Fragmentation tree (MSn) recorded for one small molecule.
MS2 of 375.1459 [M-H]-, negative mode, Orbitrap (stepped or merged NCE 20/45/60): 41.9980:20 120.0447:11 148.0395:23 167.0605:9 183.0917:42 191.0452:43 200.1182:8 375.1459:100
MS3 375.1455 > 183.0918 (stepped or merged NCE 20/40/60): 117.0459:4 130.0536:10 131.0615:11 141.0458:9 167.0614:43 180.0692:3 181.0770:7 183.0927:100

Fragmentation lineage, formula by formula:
C21H19N4O3- -(C9H8N2O3)-> C12H11N2-
What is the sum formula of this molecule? C21H20N4O3. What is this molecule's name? [2-(1H-benzimidazol-2-yl)piperidin-1-yl](3-hydroxy-2H-1,4-benzoxazin-6-yl)methanone. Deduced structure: O=C1COc2ccc(C(=O)N3CCCCC3c3nc4ccccc4[nH]3)cc2N1.
